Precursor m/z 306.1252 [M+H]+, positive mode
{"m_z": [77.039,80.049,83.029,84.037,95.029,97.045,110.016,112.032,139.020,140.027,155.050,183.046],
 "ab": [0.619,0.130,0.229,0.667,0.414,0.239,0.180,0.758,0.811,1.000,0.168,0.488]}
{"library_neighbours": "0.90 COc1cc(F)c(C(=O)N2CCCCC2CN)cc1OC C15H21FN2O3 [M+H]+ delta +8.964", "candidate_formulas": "C15H16FN3O3 (+1.2 ppm), C12H17F2N3O4 (-2.6 ppm), C11H20F4NO2P (+3.8 ppm), C15H16F5N (-7.8 ppm), C23H15N (-8.3 ppm); 42 CHNOPSFCl formulas within 10 ppm", "formula": "C15H16FN3O3", "smiles": "COc1cc(F)c(C(=O)N2CCc3[nH]ncc3C2)cc1OC", "instrument": "Bruker timsTOF Pro 2", "collision_energy": "60 eV", "ccs": "170.0"}
